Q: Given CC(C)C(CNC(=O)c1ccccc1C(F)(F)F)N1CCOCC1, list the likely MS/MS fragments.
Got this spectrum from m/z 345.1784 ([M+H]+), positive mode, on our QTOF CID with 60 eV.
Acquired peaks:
- 88.076 24 = C4H10NO+
- 100.076 28 = C5H10NO+
- 102.034 97 = C7H4N+
- 130.030 445
- 145.027 797 = C7H4F3+
- 150.035 52 = C8H5FNO+
- 170.042 32 = C8H6F2NO+
- 173.022 999 = C8H4F3O+
Collision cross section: 172.8
